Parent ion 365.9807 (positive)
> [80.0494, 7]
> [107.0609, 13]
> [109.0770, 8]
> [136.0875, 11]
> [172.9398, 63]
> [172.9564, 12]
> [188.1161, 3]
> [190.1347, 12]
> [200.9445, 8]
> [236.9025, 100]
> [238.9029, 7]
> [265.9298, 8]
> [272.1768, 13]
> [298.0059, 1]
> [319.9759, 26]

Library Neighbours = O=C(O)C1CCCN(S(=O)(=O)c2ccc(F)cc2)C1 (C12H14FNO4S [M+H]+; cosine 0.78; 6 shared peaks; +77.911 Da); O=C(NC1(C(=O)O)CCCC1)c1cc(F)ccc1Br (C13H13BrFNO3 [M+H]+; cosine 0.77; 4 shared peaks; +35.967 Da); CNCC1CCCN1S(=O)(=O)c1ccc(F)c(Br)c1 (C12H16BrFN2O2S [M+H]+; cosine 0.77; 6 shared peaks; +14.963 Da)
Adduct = [M+H]+
Formula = C12H13BrFNO4S
Fragments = 319.9759 C11H12BrFNO2S+, 236.9025 C6H3BrFO2S+, 172.9398 C6H3BrF+
Neutral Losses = CH2O2 (formic acid (or H2O + CO)) to 319.9759
Smiles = O=C(O)C1CCCN(S(=O)(=O)c2ccc(Br)c(F)c2)C1
Name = 1-(4-bromo-3-fluorobenzenesulfonyl)piperidine-3-carboxylic acid
Instrument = Bruker timsTOF Pro 2
Collision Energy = 40 eV
Ccs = 165.9
